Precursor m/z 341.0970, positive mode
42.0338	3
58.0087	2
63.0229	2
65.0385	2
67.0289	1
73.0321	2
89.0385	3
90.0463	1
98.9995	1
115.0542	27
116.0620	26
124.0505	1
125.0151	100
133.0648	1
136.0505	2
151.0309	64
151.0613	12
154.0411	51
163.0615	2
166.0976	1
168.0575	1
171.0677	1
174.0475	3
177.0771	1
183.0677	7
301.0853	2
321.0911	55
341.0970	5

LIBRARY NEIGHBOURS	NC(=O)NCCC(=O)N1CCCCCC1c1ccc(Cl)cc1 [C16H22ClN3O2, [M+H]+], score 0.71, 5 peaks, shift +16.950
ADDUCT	[M+H]+
FORMULA	C15H15ClF2N4O
PRECURSOR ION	C15H16ClF2N4O+
FRAGMENTS	321.0911 C15H15ClFN4O+; 154.0411 C6H5FN3O+; 151.0309 C9H8Cl+; 125.0151 C7H6Cl+; 115.0542 C9H7+
SMILES	Cn1ncc(NC(=O)N2CC(c3ccc(Cl)cc3)C2)c1C(F)F
INSTRUMENT	Orbitrap ID-X, MSn scans merged into one pseudo-MS2
COLLISION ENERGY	merged NCE 15/20/40/60
